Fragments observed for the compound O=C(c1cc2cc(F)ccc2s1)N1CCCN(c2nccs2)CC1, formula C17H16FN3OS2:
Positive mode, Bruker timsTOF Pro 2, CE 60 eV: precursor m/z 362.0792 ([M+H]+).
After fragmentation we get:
>30%: 178.997	151.002	107.030
Collision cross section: 177.4
